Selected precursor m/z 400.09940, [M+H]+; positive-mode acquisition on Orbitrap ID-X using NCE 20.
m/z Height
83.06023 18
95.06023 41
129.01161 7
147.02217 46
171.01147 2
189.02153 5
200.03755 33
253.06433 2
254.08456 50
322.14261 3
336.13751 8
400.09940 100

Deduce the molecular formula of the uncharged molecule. C16H21N3O5S2. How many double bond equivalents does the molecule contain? 8. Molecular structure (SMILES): COc1ccccc1S(=O)(=O)N1CCC(S(=O)(=O)c2nccn2C)CC1.
